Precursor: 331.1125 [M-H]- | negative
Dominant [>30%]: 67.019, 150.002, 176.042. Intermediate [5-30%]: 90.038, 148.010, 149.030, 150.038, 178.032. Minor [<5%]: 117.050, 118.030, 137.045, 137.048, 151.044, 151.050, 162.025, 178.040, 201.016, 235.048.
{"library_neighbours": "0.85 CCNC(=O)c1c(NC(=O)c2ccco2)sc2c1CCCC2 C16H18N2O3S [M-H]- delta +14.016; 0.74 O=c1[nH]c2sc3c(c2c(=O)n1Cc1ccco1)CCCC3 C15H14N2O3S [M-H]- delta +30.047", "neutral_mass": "332.1195", "formula": "C17H20N2O3S", "fragments": "178.032 C9H8NOS-, 176.042 C9H8N2S-, 150.038 C8H8NS-, 137.045 C8H9S-, 67.019 C4H3O-", "rdbe": "9", "smiles": "CCCNC(=O)c1c(NC(=O)c2ccco2)sc2c1CCCC2", "instrument": "Bruker timsTOF Pro 2", "collision_energy": "60 eV", "ccs": "180.5"}
